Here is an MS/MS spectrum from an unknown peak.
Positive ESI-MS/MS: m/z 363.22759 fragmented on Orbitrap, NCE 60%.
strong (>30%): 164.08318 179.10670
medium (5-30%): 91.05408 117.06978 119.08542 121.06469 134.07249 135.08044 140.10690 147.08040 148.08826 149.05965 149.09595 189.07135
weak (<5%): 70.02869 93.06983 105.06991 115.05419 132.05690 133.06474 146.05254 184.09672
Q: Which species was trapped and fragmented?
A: [M+H]+
Q: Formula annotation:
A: C20H30N2O4
Q: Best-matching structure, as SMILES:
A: COc1cc(C)c(C(C)NC(=O)CN2CCOC3(CCC3)C2)cc1OC
